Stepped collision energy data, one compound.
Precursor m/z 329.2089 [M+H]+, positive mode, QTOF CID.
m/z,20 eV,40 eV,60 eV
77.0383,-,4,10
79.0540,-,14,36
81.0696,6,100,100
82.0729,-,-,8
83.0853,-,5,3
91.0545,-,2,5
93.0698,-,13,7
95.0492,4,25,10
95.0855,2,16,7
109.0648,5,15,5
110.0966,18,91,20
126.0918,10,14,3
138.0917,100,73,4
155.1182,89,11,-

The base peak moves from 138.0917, C8H12NO+, at the lowest energy to 81.0696, C6H9+, at the highest.
{"fragments": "155.1182 C8H15N2O+, 138.0917 C8H12NO+, 126.0918 C7H12NO+, 110.0966 C7H12N+, 109.0648 C7H9O+, 95.0855 C7H11+, 95.0492 C6H7O+, 93.0698 C7H9+", "formula": "C17H24N6O", "name": "2-({[1-(2,6-dimethylphenyl)-1H-1,2,3,4-tetrazol-5-yl]methyl}amino)cyclohexane-1-carboxamide", "smiles": "Cc1cccc(C)c1-n1nnnc1CNC1CCCCC1C(N)=O"}
